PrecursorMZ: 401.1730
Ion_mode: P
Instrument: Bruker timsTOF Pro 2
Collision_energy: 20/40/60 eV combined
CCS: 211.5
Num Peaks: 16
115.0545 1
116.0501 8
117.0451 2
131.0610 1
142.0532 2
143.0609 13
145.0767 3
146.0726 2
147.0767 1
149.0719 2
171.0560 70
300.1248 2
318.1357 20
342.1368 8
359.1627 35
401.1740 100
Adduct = [M+H]+
Neutral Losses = C2H2O (ketene) to 359.1627
Formula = C22H20N6O2
Groups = amide, benzene ring, pyrazole
Smiles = CC(=O)Nc1cc(C)nn1-c1ccc(NC(=O)c2ccc(-n3cccn3)cc2)cc1
